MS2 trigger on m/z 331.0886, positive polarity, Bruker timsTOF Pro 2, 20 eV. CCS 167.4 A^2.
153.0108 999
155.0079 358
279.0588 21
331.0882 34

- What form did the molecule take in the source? [M+H]+
- Molecular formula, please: C14H19ClN2O3S
- Deduce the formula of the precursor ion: C14H20ClN2O3S+
- Give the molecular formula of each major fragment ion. 153.0108 C8H6ClO+
- Hydrogen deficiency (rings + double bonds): 6
- SMILES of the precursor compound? Cc1ccc(C(=O)N(CCNS(C)(=O)=O)C2CC2)c(Cl)c1
